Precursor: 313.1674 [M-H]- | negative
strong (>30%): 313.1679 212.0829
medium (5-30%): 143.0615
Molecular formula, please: C17H22N4O2. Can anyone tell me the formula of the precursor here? C17H21N4O2-. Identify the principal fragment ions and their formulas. 212.0829 C12H10N3O-; 143.0615 C9H7N2-. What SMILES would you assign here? CC(NC(=O)N1CCCC1CO)c1cccc(-n2cccn2)c1. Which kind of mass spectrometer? Bruker timsTOF Pro 2. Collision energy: 20 eV. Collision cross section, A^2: 178.7.
